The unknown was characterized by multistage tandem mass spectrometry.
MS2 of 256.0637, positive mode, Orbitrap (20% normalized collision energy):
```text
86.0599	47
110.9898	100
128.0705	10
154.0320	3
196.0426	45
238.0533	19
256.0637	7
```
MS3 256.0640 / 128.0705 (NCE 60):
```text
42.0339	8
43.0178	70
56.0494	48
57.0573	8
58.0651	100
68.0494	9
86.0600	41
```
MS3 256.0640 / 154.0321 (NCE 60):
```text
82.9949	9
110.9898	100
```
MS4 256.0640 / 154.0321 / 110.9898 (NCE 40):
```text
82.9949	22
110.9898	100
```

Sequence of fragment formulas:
C11H14NO4S+, minus C5H4O2S gives C6H10NO2+
C11H14NO4S+, minus C4H6O3 gives C7H8NOS+, minus C2H5N gives C5H3OS+
adduct: [M+H]+
formula: C11H13NO4S
smiles: O=C(O)CC1COCCN1C(=O)c1cccs1
